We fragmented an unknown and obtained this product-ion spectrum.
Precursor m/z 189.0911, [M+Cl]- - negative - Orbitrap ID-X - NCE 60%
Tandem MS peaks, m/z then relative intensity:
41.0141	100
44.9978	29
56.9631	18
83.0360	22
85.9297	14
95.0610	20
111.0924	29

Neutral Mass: 154.1218
Precursor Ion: C7H14ClN4-
Formula: C7H14N4
Groups: nitrile; guanidine
Smiles: CCC(C)(C)N=C(N)NC#N
Name: Guancydine
